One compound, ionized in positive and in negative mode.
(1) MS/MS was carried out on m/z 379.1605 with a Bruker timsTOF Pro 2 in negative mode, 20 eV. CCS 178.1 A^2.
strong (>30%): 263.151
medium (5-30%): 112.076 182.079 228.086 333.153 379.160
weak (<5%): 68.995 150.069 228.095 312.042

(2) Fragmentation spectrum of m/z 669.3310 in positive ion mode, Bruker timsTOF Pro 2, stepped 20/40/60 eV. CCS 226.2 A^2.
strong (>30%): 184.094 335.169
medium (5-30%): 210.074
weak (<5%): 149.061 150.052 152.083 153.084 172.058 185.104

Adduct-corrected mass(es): 334.1623 from 379.1605 as [M+HCOO]-; 334.1619 from 669.3310 as [2M+H]+.
formula	C14H21F3N4O2
fragments	from the [2M+H]+ precursor, 335.169 C14H22F3N4O2+, 184.094 C7H13F3NO+
smiles	Cn1cc(CCNC(=O)N2CCC(C(O)C(F)(F)F)CC2)cn1
